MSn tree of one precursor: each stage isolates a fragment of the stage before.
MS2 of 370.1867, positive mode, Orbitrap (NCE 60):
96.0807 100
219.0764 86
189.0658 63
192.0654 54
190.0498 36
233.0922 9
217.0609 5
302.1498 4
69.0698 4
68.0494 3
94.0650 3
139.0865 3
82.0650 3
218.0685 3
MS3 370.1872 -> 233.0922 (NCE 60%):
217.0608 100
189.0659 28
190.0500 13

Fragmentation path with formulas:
C19H24N5O3+ -(C7H11N3)-> C12H13N2O3+
Question: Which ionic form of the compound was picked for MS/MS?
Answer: [M+H]+
Question: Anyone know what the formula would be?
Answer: C19H23N5O3
Question: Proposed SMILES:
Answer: C1C(n2ccnc2)CCCN1Cc1nc2cc(OC)c(OC)cc2c(=O)[nH]1
